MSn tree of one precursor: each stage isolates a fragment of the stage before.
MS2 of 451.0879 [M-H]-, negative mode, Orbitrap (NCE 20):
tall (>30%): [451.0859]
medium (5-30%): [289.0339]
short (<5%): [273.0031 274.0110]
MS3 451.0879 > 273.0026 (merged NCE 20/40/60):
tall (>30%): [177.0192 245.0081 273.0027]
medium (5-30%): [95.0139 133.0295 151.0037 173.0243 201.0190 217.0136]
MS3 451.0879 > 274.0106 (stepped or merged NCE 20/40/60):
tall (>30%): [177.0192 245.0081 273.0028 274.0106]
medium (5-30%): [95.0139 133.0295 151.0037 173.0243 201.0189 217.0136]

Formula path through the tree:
C20H19O12- -(C7H14O5)-> C13H5O7-
C20H19O12- -(C7H13O5)-> C13H6O7-
FORMULA	C20H20O12
CLASS	Organoheterocyclic compounds > Benzopyrans > 1-benzopyrans
SMILES	COc1c(OC2OC(CO)C(O)C(O)C2O)cc(O)c2c(=O)c3c(O)ccc(O)c3oc12
